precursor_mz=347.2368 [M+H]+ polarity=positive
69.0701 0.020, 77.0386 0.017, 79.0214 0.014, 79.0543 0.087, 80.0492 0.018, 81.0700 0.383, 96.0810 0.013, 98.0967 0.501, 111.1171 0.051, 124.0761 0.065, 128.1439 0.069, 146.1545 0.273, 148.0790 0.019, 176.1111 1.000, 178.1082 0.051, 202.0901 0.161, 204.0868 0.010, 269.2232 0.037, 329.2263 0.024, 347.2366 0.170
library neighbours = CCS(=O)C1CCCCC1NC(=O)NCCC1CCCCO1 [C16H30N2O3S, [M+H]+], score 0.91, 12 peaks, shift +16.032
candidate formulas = C17H32ClFN4 (-1.2 ppm), C17H34N2O3S (+1.5 ppm), C12H29F3N6O2 (-2.6 ppm), C18H27FN6 (+4.0 ppm); 16 CHNOPSFCl formulas within 10 ppm
formula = C17H34N2O3S
smiles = CCS(=O)C1CCCCC1NC(=O)NCC(C)(C)C(O)C(C)C
instrument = Bruker timsTOF Pro 2
collision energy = 20/40/60 eV combined
ccs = 185.4
